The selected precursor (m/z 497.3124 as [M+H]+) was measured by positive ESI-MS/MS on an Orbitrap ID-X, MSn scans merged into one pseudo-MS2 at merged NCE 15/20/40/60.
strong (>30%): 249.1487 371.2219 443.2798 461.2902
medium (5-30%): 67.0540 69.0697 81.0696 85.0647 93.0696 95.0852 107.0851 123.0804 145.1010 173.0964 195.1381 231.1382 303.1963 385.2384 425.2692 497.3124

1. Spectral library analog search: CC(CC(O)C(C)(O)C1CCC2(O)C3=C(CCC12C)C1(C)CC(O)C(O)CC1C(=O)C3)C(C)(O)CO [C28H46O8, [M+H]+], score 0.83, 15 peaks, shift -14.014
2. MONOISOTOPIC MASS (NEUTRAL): 496.3036
3. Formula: C27H44O8
4. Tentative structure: OC1CC2(C)C(CC1O)C(=O)C=C1C2CCC2(C)C(C(C)(O)C(O)CCC(C)(O)CO)CCC12O
5. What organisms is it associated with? Vitex glabrata, Chenopodium quinoa, Vitex pinnata and others
